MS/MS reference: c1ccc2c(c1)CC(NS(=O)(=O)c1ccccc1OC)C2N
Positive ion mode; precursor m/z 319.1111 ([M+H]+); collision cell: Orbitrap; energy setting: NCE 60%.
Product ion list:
51.023 4
53.038 6
77.038 20 C6H5+
79.054 37 C6H7+
95.049 100 C6H7O+
97.010 2 C5H5S+
103.054 61 C8H7+
105.044 17
123.044 4
128.049 2 C9H6N+
130.065 63 C9H8N+
131.073 55 C9H9N+
146.060 4
